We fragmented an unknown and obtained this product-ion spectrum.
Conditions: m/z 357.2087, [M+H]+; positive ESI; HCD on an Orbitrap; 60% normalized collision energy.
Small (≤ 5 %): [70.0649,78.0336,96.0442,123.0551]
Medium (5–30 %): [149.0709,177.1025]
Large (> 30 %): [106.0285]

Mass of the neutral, [M+H]+ basis: 357.2087 - 1.0073 = 356.2014 Da
Taking C20H25FN4O from the 23 candidates at 5 ppm (+0.5 ppm error, RDBE 10).
Fragment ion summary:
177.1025 C10H13N2O+, loss of C10H13FN2
149.0709 C8H9N2O+, loss of C12H17FN2
106.0285 C6H4NO+, loss of C14H22FN3
78.0336 C5H4N+, loss of C15H22FN3O
Which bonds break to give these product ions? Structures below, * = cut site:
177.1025 *CCC(C)NC(=O)c1cccnc1
149.0709 *C(C)NC(=O)c1cccnc1
106.0285 *C(=O)c1cccnc1
78.0336 *c1cccnc1
Thus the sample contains Niaprazine (C20H25FN4O), drawn as CC(CCN1CCN(c2ccc(F)cc2)CC1)NC(=O)c1cccnc1.
